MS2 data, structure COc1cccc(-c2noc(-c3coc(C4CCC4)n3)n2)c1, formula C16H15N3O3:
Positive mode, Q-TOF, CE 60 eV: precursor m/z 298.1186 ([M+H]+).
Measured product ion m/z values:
BIG PEAKS (over 30%):
93.058 [C6H7N+] 94.029 [C5H4NO+] 122.024 122.061 [C7H8NO+] 150.055
MID-SIZE PEAKS (5 to 30%):
67.054 [C5H7+] 77.039 [C6H5+] 92.050 [C6H6N+] 120.045 [C7H6NO+] 199.075
SMALL PEAKS (up to 5%):
83.038 [C4H5NO+]
CCS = 172.4
